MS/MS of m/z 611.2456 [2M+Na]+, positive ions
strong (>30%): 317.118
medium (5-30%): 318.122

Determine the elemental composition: C14H16F2N4O
Peak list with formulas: 317.118 C14H16F2N4NaO+
Total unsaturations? 8
Instrument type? Bruker timsTOF Pro 2
Energy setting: 20/40/60 eV combined
Collision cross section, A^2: 244.8
